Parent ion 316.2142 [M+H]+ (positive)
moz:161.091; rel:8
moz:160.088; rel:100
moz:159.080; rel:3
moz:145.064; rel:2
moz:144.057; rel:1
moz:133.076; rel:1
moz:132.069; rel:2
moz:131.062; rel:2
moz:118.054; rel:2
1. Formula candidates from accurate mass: C15H30N3O2P (-2.0 ppm), C16H30ClN3O (-2.6 ppm), C17H25N5O (+3.2 ppm), C11H27F2N5O3 (-4.0 ppm), C12H25F4N5 (+7.3 ppm); 10 CHNOPSFCl formulas within 10 ppm
2. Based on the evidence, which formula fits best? C17H25N5O
3. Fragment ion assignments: 160.088 C9H10N3+
4. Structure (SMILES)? c1c(CNCC2CN(C3CC3)CCO2)cnc2c1c(C)nn2C
5. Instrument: Bruker timsTOF Pro 2
6. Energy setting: 20/40/60 eV combined
7. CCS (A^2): 178.6
